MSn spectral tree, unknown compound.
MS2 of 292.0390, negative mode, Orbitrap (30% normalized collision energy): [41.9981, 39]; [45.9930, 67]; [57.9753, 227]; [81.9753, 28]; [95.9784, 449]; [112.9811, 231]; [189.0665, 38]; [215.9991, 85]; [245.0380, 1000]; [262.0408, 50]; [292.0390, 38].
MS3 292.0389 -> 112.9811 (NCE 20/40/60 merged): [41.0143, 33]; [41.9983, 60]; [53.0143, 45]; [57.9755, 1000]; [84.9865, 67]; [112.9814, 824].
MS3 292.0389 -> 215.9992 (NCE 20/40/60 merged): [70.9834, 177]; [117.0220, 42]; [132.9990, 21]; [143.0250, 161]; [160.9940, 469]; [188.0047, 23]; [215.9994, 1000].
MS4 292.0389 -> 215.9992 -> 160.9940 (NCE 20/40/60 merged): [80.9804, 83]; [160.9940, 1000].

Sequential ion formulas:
C12H10N3O4S- -(C9H9NO3)-> C3HN2OS-
C12H10N3O4S- -(C2H6NO2)-> C10H4N2O2S- -(C2HNO)-> C8H3NOS-
adduct	[M-H]-
formula	C12H11N3O4S
smiles	c1cc(OCC)ccc1C(=O)Nc1ncc([N+](=O)[O-])s1
